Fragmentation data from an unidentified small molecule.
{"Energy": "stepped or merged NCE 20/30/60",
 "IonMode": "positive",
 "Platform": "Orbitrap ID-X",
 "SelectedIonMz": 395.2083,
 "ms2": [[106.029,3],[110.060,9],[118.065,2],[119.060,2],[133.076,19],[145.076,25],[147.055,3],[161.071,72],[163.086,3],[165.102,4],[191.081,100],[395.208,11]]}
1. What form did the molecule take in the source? [M+H]+
2. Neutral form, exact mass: 394.2005
3. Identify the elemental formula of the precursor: C22H27N4O3+
4. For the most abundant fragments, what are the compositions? 191.081 C10H11N2O2+, 161.071 C9H9N2O+, 145.076 C9H9N2+, 133.076 C8H9N2+, 110.060 C6H8NO+
5. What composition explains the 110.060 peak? C6H8NO+
6. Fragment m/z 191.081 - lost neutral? C12H16N2O
7. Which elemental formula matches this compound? C22H26N4O3
8. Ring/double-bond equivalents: 12
9. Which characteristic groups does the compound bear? amide; lactam; aniline nitrogen; benzene ring; pyridine; morpholine
10. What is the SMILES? Cc1ccc(N2CCCC(NC(=O)c3cccnc3N3CCOCC3)C2=O)cc1
